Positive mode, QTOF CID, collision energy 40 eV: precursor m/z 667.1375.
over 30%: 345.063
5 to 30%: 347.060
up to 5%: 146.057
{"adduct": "[2M+Na]+", "formula": "C13H14N4O4S", "rdbe": "9", "groups": "ester; methoxy; sulfonamide; benzene ring", "smiles": "COC(=O)c1cccc(S(=O)(=O)N2CCCn3ncnc32)c1"}
